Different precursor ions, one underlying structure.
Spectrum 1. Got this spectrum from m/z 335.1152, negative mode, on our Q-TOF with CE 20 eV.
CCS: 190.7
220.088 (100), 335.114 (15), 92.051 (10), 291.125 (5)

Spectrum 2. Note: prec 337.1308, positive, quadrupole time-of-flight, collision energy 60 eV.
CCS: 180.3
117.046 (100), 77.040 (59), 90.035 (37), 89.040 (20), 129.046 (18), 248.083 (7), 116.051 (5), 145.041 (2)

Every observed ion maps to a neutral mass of 336.1225 from 335.1152 as [M-H]-, 336.1235 from 337.1308 as [M+H]+.
{"formula": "C18H16N4O3", "fragments": "from the [M-H]- precursor, 291.125 C17H15N4O-; 220.088 C14H10N3-", "smiles": "c1(C(=O)N(C)CC(=O)O)nc(-c2ccccc2)n(-c2ccccc2)n1"}
